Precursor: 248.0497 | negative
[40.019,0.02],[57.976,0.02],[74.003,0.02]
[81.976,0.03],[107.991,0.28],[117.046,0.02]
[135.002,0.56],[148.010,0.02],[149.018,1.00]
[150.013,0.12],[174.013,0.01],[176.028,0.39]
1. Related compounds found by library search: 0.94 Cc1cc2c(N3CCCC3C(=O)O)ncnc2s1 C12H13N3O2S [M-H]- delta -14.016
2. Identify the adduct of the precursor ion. [M-H]-
3. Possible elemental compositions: C11H11N3O2S (-0.9 ppm), C6H14F2NO5P (-3.2 ppm), C6H11F4N3OS (+4.3 ppm); 15 CHNOPSFCl formulas within 5 ppm
4. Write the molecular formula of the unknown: C11H11N3O2S
5. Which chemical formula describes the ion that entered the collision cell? C11H10N3O2S-
6. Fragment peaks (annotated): 176.028 C8H6N3S-, 150.013 C6H4N3S-, 149.018 C7H5N2S-, 135.002 C6H3N2S-
7. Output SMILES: O=C(O)C1CCCN1c1ncnc2sccc12
8. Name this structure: 1-{thieno[2,3-d]pyrimidin-4-yl}pyrrolidine-2-carboxylic acid
9. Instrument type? Orbitrap ID-X
10. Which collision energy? 60% (normalized)
